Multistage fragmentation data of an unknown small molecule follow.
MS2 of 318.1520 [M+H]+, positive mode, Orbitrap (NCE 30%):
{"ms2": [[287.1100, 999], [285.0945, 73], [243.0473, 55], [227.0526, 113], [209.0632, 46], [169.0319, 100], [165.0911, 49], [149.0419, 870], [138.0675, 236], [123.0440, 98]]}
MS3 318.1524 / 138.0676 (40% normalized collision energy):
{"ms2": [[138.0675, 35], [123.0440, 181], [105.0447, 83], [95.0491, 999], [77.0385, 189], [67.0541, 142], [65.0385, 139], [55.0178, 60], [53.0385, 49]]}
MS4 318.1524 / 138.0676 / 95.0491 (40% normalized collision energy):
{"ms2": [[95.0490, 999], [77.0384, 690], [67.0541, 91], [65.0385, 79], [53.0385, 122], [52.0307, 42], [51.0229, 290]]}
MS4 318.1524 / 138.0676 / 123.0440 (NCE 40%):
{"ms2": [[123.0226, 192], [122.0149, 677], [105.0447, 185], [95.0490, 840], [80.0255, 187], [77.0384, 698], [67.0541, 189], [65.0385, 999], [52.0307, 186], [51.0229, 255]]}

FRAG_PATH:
C18H24NO2S+, minus C10H14NS gives C8H10O2+, minus C2H3O gives C6H7O+
C18H24NO2S+, minus C10H14NS gives C8H10O2+, minus CH3 gives C7H7O2+
Chemical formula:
C18H23NO2S
Which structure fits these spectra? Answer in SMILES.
CNC(C)Cc1ccccc1Sc1ccc(OC)c(OC)c1
Record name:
N-(2-{2-[(3,4-dimethoxyphenyl)sulfanyl]phenyl}-1-methylethyl)-N-methylamine
